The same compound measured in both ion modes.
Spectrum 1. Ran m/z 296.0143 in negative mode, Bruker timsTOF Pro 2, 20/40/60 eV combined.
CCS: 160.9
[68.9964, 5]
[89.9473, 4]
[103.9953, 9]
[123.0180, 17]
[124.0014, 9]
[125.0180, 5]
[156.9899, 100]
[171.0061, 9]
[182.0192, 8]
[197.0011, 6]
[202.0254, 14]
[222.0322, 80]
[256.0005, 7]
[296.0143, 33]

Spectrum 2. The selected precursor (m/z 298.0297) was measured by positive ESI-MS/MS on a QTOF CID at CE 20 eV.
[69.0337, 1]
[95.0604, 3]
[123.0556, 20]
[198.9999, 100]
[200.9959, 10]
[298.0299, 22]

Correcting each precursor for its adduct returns 297.0216 from 296.0143 as [M-H]-, 297.0224 from 298.0297 as [M+H]+.
Predicted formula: C9H10F3N3OS2. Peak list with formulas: from the [M-H]- precursor, 256.0005 C9H7FN3OS2-; 156.9899 C5H5N2S2-; 125.0180 C5H5N2S-; 124.0014 C3HF3NO-; 103.9953 C3F2NO-. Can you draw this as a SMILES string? O=C(CSc1nnc(C2CC2)s1)NCC(F)(F)F.
